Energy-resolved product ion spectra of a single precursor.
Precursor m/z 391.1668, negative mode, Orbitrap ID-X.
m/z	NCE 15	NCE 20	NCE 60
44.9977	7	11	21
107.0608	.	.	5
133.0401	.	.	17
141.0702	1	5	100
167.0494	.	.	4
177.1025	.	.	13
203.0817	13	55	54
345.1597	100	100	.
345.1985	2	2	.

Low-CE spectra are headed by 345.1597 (C22H21N2O2-); high-CE spectra are headed by 141.0702 (C11H9-).
- Give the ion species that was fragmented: [M+HCOO]-
- Best-fit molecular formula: C22H22N2O2
- What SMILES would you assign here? CC(C)C(=O)Nc1cccc(NC(=O)Cc2cccc3ccccc23)c1
